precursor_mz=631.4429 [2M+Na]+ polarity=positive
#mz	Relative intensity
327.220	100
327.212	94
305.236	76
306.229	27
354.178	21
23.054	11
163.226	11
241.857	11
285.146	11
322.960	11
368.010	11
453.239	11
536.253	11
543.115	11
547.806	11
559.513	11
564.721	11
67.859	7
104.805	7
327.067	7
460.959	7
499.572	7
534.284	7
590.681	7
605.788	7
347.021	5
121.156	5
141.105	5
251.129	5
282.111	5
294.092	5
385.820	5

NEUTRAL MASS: 304.2263
FORMULA: C17H28N4O
SMILES: O=C(Cn1ccnn1)NCC1(C2CCCCC2)CCCCC1
INSTRUMENT: Bruker timsTOF Pro 2
COLLISION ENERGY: 60 eV
CCS: 257.5
